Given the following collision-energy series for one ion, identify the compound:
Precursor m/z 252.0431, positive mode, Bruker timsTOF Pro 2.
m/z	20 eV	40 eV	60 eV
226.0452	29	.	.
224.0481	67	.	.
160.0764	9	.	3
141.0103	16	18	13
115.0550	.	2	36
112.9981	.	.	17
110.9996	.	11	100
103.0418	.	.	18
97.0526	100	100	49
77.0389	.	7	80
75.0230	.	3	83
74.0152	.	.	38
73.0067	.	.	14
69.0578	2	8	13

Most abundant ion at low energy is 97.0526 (C5H7NO+); at high energy it is 110.9996 (C6H4Cl+).
{"adduct": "[M+H-H2O]+", "fragments": "224.0481 C11H11ClNO2+; 141.0103 C7H6ClO+; 110.9996 C6H4Cl+; 103.0418 C7H5N+; 97.0526 C5H7NO+; 77.0389 C6H5+; 75.0230 C6H3+; 74.0152 C6H2+", "formula": "C12H12ClNO4", "smiles": "O=C(COc1ccccc1Cl)NC1(C(=O)O)CC1"}
